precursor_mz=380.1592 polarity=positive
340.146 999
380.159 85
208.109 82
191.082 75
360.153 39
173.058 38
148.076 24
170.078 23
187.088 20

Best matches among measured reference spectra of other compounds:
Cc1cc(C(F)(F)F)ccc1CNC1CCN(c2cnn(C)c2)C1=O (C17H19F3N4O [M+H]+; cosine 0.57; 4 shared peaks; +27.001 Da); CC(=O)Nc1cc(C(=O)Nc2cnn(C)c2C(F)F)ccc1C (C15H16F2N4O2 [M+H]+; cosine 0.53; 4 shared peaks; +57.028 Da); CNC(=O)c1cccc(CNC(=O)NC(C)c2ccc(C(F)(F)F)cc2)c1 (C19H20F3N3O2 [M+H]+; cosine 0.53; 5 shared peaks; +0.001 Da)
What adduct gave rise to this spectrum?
[M+H]+
Top-ranked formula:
C19H20F3N3O2
State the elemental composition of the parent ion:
C19H21F3N3O2+
Peak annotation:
360.153 C19H20F2N3O2+, 340.146 C19H19FN3O2+, 208.109 C10H14N3O2+, 191.082 C10H11N2O2+, 173.058 C9H8F3+
List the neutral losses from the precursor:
FH (hydrogen fluoride) to 360.153
Deduced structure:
CNC(=O)c1ccc(CNC(=O)NC(C)c2ccc(C(F)(F)F)cc2)cc1
Instrument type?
Bruker timsTOF Pro 2
Which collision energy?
20 eV
Collision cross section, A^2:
180.1
